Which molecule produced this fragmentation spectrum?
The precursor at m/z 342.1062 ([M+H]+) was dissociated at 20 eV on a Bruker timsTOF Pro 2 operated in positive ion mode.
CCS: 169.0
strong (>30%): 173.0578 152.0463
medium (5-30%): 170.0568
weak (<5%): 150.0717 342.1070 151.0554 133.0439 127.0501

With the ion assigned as [M+H]+, the free molecule has mass 342.1062 - 1.0073 = 341.0989.
Accurate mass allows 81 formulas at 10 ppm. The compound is C15H14F3N3O3 (+0.6 ppm, 9 rings plus double bonds).
Annotated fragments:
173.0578 C9H8F3+, loss of C6H7N3O3
170.0568 C6H8N3O3+, loss of C9H7F3
150.0717 C9H9FN+, loss of C6H6F2N2O3
Annotated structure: 1-methyl-5-({1-[2-(trifluoromethyl)phenyl]ethyl}carbamoyl)-1H-pyrazole-4-carboxylic acid (C15H14F3N3O3), CC(NC(=O)c1c(C(=O)O)cnn1C)c1ccccc1C(F)(F)F
Isomers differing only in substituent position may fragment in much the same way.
